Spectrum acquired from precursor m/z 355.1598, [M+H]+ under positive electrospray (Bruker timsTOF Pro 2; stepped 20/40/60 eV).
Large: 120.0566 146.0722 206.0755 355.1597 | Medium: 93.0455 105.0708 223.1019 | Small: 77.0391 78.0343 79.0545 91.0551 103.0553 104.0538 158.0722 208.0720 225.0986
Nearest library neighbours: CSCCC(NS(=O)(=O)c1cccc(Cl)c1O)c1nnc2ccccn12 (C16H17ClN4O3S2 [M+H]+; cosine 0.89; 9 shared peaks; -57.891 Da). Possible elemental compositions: C19H22N4OS (+3.1 ppm), C16H18N8O2 (-7.8 ppm), C14H27ClN2O6 (-9.2 ppm), C19H25F2O2P (-9.9 ppm); 68 CHNOPSFCl formulas within 10 ppm. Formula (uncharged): C19H22N4OS. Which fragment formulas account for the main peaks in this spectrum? 223.1019 C10H15N4S+, 206.0755 C10H12N3S+, 146.0722 C8H8N3+, 120.0566 C6H6N3+, 105.0708 C8H9+. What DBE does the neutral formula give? 11. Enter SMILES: CSCCC(NC(=O)CCc1ccccc1)c1nnc2ccccn12.
